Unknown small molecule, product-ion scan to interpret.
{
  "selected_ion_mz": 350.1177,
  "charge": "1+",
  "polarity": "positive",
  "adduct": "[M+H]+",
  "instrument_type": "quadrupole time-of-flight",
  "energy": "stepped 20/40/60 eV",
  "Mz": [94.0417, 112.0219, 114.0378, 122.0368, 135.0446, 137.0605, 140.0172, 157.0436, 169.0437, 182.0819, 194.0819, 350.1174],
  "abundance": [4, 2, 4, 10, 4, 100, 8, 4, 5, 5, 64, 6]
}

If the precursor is [M+H]+, then M = 350.1177 - 1.0073 = 349.1104 Da.
Got 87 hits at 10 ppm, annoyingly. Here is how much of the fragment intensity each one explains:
C13H20FN3O5S -1.0 ppm, 100%
C16H19N3O4S +2.3 ppm, 100%
C14H24NO5PS -2.5 ppm, 96%
C15H24ClNO4S -3.0 ppm, 96%
C15H21ClFNO5 +3.4 ppm, 94%
Rather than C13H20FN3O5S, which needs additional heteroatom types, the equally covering C16H19N3O4S is selected (+2.3 ppm, RDBE 9).
Identify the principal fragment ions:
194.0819 C10H12NO3+, loss of C6H8N2OS
182.0819 C9H12NO3+, loss of C7H8N2OS
169.0437 C7H9N2OS+, loss of C9H11NO3
140.0172 C6H6NOS+, loss of C10H14N2O3
137.0605 C8H9O2+, loss of C8H11N3O2S
Fragment-to-structure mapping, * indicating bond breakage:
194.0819 *Cc1ccc(OCC(N)=O)c(OC)c1
182.0819 *c1ccc(OCC(N)=O)c(OC)c1
169.0437 *CNC(=O)c1sc(C)nc1C
140.0172 *C(=O)c1sc(C)nc1C
ID: c1c(CNC(=O)c2sc(C)nc2C)ccc(OCC(N)=O)c1OC  FORMULA: C16H19N3O4S
